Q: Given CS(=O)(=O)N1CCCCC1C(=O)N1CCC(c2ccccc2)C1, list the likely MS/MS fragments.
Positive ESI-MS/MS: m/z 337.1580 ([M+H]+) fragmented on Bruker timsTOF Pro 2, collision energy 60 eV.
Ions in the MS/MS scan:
78.9850(2) [CH3O2S+]
82.0655(3) [C5H8N+]
83.0730(5) [C5H9N+]
84.0810(100) [C5H10N+]
91.0546(6) [C7H7+]
131.0863(8) [C10H11+]
162.0593(15) [C6H12NO2S+]
CCS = 178.4
